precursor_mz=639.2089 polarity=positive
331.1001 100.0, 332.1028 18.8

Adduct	[2M+Na]+
Neutral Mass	308.1096
Formula	C11H15F3N4O3
Rdbe	5
Instrument	Bruker timsTOF Pro 2
Collision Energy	20/40/60 eV combined
Ccs	237.1
